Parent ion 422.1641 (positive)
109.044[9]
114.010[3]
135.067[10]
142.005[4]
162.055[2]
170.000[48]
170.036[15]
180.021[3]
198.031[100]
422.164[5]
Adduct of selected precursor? [M+H]+
exact_mass_neutral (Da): 421.1568
Formula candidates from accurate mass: C21H25ClFN3O3 (-0.1 ppm), C18H28FNO7S (-0.5 ppm), C17H24ClN9S (+1.0 ppm), C24H24ClN3O2 (+2.7 ppm), C17H18F3N9O (-4.3 ppm); 79 CHNOPSFCl formulas within 5 ppm
Molecular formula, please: C21H25ClFN3O3
Major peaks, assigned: 198.031 C9H9ClNO2+, 109.044 C7H6F+
Hallmark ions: 109.044 = fluorobenzyl
Chemical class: Phenol ethers / Aminophenyl ethers
Structure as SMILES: C1C(CNC(=O)c2cc(Cl)c(N)cc2OCC)OCCN1Cc1ccc(F)cc1
Structure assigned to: Mosapride
Which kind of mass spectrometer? Orbitrap ID-X
Which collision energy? NCE 20/30/60 merged
